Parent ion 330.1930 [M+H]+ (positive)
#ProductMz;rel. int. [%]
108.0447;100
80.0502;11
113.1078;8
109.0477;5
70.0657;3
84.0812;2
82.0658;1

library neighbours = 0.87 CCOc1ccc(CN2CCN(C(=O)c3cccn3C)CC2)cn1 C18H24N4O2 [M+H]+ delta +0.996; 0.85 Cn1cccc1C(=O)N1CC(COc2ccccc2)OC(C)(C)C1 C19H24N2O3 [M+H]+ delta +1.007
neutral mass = 329.1852
formula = C17H23N5O2
smiles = C1CN(Cc2noc(C3CC3)n2)CCCN1C(=O)c1cc[nH]c1C
name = 1-[(5-cyclopropyl-1,2,4-oxadiazol-3-yl)methyl]-4-(2-methyl-1H-pyrrole-3-carbonyl)-1,4-diazepane
instrument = Bruker timsTOF Pro 2
collision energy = 60 eV
ccs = 179.8
